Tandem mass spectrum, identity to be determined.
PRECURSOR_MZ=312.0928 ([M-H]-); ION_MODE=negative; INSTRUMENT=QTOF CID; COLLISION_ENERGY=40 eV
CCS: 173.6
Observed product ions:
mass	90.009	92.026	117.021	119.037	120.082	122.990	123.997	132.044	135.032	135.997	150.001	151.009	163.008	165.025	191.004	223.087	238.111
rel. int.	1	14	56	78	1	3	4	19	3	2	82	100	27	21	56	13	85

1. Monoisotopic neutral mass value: 313.0997
2. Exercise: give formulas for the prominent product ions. 191.004 C7H3N4OS-; 163.008 C6H3N4S-; 151.009 C5H3N4S-; 119.037 C5H3N4-; 117.021 C5HN4-
3. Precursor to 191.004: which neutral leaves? C8H11N
4. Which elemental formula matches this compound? C15H15N5OS
5. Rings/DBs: 11
6. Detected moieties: amide, thioether, benzene ring, imidazole, pyrimidine
7. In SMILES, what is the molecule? CCc1cccc(NC(=O)CSc2ncnc3nc[nH]c23)c1
